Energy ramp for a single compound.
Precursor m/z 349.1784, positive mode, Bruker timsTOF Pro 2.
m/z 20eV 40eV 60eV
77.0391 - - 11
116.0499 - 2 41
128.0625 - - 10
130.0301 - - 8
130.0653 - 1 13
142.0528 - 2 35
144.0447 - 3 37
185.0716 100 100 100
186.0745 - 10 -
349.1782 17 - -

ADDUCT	[M+H]+
FRAGMENTS	185.0716 C11H9N2O+, 142.0528 C9H6N2+, 77.0391 C6H5+
FORMULA	C19H20N6O
SMILES	Cn1cc(C(=O)N2CCN(c3cnccn3)CC2)c(-c2ccccc2)n1
